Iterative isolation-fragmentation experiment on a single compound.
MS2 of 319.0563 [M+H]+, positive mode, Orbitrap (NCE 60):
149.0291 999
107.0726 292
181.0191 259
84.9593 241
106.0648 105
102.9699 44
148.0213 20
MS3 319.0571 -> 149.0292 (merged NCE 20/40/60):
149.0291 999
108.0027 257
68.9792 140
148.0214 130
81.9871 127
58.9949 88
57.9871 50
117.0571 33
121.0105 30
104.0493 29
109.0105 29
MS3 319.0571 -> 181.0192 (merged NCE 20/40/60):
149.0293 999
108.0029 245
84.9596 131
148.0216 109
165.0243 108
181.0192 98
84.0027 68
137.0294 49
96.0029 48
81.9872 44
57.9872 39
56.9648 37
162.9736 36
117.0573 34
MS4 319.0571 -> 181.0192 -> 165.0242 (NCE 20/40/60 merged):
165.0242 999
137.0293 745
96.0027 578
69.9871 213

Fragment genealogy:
C15H15N2O2S2+ -(C7H8NO2S)-> C8H7NS+
formula	C15H14N2O2S2
smiles	Cc1nc2ccc(S(=O)(=O)Nc3ccccc3C)cc2s1
